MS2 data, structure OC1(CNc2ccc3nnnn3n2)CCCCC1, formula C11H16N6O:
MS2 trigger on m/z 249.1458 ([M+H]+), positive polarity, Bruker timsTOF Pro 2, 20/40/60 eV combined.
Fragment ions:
67.0547 (88), 77.0390 (77), 79.0296 (148), 82.0290 (48), 91.0552 (73), 93.0707 (89), 95.0862 (216), 110.0968 (71), 137.0581 (275), 149.0574 (116), 166.1229 (46), 203.1287 (47), 231.1355 (899), 249.1465 (999)
